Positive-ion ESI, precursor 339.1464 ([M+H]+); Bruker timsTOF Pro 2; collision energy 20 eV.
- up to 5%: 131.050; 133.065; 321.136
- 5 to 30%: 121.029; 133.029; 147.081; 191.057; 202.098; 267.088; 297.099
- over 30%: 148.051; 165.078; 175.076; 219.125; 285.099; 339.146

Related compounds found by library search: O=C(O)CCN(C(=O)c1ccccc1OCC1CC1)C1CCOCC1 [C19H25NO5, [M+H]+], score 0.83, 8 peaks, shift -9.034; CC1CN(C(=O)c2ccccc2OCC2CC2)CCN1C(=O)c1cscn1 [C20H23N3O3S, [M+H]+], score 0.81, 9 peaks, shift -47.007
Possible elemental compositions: C10H22F4N4O2S (-2.5 ppm), C18H18N4O3 (+3.6 ppm), C15H28ClO4P (-6.7 ppm); 51 CHNOPSFCl formulas within 10 ppm
Formula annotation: C18H18N4O3
Structure, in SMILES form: O=C(NCc1nc(-c2ccco2)n[nH]1)c1ccccc1OCC1CC1
